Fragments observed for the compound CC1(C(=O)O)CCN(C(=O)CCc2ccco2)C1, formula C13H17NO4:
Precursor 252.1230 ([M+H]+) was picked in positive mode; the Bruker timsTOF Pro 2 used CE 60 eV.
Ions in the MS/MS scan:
- Short (below 5%): 67.055 [C5H7+], 112.076 [C6H10NO+]
- Medium (5-30%): 77.040 [C6H5+], 82.066 [C5H8N+]
- Tall (above 30% of base peak): 81.034 [C5H5O+], 84.082 [C5H10N+]
